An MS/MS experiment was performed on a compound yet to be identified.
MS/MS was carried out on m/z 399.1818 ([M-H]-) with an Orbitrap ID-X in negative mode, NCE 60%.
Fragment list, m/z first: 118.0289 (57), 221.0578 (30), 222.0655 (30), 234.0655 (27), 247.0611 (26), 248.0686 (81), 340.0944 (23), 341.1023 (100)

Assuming [M-H]-, what neutral mass results? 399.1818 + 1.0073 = 400.1891 Da.
At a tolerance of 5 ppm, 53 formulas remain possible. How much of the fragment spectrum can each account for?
C14H22F2N10O2 -1.1 ppm, 78%
C24H24N4O2 -2.1 ppm, 100%
C15H26FN8O2P -2.4 ppm, 79%
C17H29F4N2O2P -3.0 ppm, 79%
Final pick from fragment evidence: C24H24N4O2, at -2.1 ppm, RDBE 15.
Working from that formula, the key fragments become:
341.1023 C20H13N4O2-, loss of C4H10
340.0944 C20H12N4O2-, loss of C4H11
248.0686 C14H8N4O-, loss of C10H15O
247.0611 C14H7N4O-, loss of C10H16O
234.0655 C14H8N3O-, loss of C10H15NO
118.0289 C7H4NO-, loss of C17H19N3O
Which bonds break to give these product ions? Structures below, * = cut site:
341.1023 *Oc1ccc(Nc2nc3ccccc3nc2Nc2ccc(O*)cc2)cc1
340.0944 *Oc1ccc(Nc2nc3ccccc3nc2Nc2ccc(O*)cc2)cc1
Annotation: CCOc1ccc(Nc2nc3ccccc3nc2Nc2ccc(OCC)cc2)cc1, C24H24N4O2
